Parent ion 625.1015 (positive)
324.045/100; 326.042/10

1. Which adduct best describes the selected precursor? [2M+Na]+
2. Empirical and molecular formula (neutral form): C11H15N3O3S2
3. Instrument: Bruker timsTOF Pro 2
4. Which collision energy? 20 eV
5. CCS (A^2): 240.8
